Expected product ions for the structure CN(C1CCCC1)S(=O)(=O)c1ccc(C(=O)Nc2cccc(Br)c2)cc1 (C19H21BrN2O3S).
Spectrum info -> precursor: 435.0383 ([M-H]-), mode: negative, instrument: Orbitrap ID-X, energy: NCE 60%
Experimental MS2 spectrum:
ion 272.978: 999, ion 78.918: 378
ion 139.993: 124, ion 197.955: 76
ion 162.059: 46, ion 63.962: 30
ion 41.998: 23, ion 195.939: 21
